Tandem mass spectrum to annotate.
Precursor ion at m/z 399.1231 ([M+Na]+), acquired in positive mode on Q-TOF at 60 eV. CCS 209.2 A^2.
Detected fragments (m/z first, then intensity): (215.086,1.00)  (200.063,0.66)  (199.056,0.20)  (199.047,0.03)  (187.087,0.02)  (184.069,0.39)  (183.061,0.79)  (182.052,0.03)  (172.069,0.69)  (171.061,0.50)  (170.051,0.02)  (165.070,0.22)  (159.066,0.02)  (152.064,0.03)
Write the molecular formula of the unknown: C21H17FN4O2
Can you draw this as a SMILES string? COc1ccc(C(NC(=O)c2cn3cccnc3n2)c2ccc(F)cc2)cc1
